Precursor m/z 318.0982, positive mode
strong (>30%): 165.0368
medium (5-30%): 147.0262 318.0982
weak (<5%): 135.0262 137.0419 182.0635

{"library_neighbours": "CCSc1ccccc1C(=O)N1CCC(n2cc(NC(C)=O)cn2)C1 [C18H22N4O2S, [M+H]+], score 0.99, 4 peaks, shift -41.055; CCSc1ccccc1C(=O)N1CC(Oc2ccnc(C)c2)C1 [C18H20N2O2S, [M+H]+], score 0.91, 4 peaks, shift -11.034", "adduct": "[M+H]+", "candidate_formulas": "C17H19NOS2 (+0.4 ppm), C17H11N5O2 (-1.1 ppm), C8H17ClFN5O5 (+2.2 ppm), C14H17F2NO3S (+3.8 ppm); 28 CHNOPSFCl formulas within 5 ppm", "formula": "C17H19NOS2", "smiles": "CCSc1ccccc1C(=O)NCC1(c2ccsc2)CC1", "name": "2-(ethylsulfanyl)-N-{[1-(thiophen-3-yl)cyclopropyl]methyl}benzamide", "instrument": "Orbitrap ID-X", "collision_energy": "NCE 15%"}
